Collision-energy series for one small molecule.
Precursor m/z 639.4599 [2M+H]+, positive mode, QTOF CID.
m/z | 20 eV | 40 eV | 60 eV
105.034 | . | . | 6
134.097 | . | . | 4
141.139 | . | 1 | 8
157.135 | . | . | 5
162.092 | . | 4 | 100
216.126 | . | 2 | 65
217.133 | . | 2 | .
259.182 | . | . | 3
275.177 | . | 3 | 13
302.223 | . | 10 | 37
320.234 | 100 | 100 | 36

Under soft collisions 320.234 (C18H30N3O2+) leads; under hard collisions 162.092 (C10H12NO+) leads.
1. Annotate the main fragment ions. 320.234 C18H30N3O2+, 302.223 C18H28N3O+, 275.177 C16H23N2O2+, 162.092 C10H12NO+
2. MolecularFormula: C18H29N3O2
3. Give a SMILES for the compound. CN(C)Cc1ccc(C(=O)N2CCN(CC(C)(C)O)CC2)cc1
